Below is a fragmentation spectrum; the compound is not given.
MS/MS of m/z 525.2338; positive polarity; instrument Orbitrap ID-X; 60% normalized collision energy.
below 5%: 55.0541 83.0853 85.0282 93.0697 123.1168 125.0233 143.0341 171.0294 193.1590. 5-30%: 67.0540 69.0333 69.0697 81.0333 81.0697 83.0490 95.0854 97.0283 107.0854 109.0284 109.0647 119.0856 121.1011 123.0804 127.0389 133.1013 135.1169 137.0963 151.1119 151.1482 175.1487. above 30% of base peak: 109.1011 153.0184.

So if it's [M+H]+, the molecule itself is 525.2338 - 1.0073 = 524.2265 Da.
At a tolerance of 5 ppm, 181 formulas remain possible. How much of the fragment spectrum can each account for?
C27H40O6S2 -0.2 ppm, 100%
C23H37FO12 -0.7 ppm, 100%
C26H36O11 +1.5 ppm, 100%
Parsimony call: C26H36O11 (+1.5 ppm, RDBE 9) beats C27H40O6S2, which covers the fragments equally but needs more heteroatom kinds.
Main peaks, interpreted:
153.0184 C7H5O4+, loss of C19H32O7
135.1169 C10H15+, loss of C16H22O11
133.1013 C10H13+, loss of C16H24O11
109.1011 C8H13+, loss of C18H24O11
107.0854 C8H11+, loss of C18H26O11
95.0854 C7H11+, loss of C19H26O11
81.0697 C6H9+, loss of C20H28O11
Substructures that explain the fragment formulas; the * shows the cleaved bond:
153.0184 *C(=O)c1cc(O)c(O)c(O)c1
Structure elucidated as C(C)(CCC1C(C)=CC(=O)CC1(C)C)OC1OC(COC(=O)c2cc(O)c(O)c(O)c2)C(O)C(O)C1O; its formula is C26H36O11.
